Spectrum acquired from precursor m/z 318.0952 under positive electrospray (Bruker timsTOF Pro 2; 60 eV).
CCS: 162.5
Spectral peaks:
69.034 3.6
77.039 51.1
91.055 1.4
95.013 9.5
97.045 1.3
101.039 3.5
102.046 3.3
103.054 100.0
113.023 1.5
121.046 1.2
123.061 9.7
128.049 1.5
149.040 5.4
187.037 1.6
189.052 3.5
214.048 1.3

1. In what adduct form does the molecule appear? [M+H]+
2. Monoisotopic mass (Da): 317.0875
3. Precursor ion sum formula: C14H15F3NO4+
4. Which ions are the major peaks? 103.054 C8H7+, 95.013 C5H3O2+, 77.039 C6H5+
5. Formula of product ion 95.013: C5H3O2+
6. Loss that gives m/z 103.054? C6H8F3NO4
7. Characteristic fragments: 77.039 = phenyl
8. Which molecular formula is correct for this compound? C14H14F3NO4
9. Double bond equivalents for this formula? 7
10. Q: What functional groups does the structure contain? carboxylic acid; amide; benzene ring; trifluoromethyl
11. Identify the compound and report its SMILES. O=C(O)C1(C(=O)NCCc2ccccc2OC(F)(F)F)CC1
